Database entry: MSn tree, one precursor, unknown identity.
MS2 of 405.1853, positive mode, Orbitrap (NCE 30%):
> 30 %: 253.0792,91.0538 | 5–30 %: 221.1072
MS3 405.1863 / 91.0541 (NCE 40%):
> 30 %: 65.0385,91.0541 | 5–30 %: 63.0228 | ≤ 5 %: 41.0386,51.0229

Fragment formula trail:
C22H25N6S+, minus C15H18N6S gives C7H7+
Adduct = [M+H]+
Formula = C22H24N6S
Smiles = c1ccc(Cn2c(CSc3nnnn3C3CCCCC3)nc3ccccc32)cc1
